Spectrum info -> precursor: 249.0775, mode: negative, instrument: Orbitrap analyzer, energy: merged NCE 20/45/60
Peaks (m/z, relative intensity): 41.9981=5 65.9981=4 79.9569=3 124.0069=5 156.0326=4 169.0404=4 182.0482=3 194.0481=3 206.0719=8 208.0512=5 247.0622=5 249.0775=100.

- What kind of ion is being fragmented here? [M-H]-
- Which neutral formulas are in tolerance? C9H10F4N4 (+2.5 ppm), C13H14O5 (+2.6 ppm), C14H10N4O (-2.7 ppm), C6H12ClFN8 (-3.9 ppm); 9 CHNOPSFCl formulas within 5 ppm
- State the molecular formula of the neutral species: C14H10N4O
- SMILES: Cc1[nH]c(=O)c(C#N)cc1-c1ccc2nccn2c1
- Compound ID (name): Olprinone
